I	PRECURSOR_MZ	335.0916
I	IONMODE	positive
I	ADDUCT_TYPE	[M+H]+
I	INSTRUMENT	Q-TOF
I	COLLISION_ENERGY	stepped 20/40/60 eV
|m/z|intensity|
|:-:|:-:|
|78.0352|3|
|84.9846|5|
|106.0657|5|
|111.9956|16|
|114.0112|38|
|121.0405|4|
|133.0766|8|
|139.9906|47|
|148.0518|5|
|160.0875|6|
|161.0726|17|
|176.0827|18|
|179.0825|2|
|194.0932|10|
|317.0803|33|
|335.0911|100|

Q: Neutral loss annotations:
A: H2O (water) to 317.0803
Q: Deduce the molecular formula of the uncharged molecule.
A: C15H15ClN4O3
Q: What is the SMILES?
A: c1nccc(C(=O)N2CCCCC2c2[nH]ncc2C(=O)O)c1Cl
Q: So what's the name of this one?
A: 5-[1-(3-chloropyridine-4-carbonyl)piperidin-2-yl]-1H-pyrazole-4-carboxylic acid
